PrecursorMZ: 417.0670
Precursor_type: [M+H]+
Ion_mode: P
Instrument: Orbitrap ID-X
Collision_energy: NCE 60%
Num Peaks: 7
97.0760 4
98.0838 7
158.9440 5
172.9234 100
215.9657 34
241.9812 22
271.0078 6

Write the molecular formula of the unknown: C17H17BrN6O2. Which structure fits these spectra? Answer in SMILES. O=C(c1ccc(Br)o1)N1CCN(Cc2nnnn2-c2ccccc2)CC1.
